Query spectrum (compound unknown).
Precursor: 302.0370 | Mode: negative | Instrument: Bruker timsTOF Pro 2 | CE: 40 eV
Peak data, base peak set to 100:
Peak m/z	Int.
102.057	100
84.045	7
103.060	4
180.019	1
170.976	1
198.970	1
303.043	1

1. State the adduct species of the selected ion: [M-H]-
2. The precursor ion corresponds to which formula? C13H14Cl2NO3-
3. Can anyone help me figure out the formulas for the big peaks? 102.057 C4H8NO2-; 84.045 C4H6NO-
4. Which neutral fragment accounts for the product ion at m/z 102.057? C9H6Cl2O
5. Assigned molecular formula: C13H15Cl2NO3
6. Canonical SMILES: O=C(O)CCCNC(=O)CCc1ccc(Cl)cc1Cl
